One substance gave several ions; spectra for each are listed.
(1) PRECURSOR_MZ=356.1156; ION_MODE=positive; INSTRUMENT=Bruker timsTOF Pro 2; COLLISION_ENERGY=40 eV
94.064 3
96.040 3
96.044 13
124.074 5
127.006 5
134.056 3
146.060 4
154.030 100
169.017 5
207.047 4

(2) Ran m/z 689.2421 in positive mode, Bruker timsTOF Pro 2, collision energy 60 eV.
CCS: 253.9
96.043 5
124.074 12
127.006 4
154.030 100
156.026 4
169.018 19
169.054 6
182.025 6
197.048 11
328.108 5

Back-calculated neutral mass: 333.1264 from 356.1156 as [M+Na]+; 333.1264 from 689.2421 as [2M+Na]+.
formula: C15H19N5O2S
fragments: from the [M+Na]+ precursor, 154.030 C5H9NNaOS+; 127.006 C3H3N4S+; 124.074 C5H11NNaO+; 96.044 C5H6NO+; 96.040 C3H7NNaO+
smiles: Cc1ccccc1-n1nnnc1SCC(=O)NCC1CCCO1
